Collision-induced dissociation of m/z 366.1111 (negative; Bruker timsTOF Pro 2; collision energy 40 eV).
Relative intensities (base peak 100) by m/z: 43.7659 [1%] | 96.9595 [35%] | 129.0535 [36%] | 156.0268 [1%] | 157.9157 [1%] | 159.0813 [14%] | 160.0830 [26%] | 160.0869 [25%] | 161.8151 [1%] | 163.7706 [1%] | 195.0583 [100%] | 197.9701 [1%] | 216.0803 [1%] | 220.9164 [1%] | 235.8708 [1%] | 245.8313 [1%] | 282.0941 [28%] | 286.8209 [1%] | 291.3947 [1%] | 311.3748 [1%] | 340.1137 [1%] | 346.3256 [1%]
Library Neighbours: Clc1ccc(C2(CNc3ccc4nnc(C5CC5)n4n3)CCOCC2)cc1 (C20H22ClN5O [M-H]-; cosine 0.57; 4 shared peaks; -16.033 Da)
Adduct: [M-H]-
Neutral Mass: 367.1187
Formula: C18H22ClNO5
Rdbe: 8
Smiles: N1(C(=O)C2(c3ccc(Cl)cc3)CCOCC2)CCOC(CC(=O)O)C1
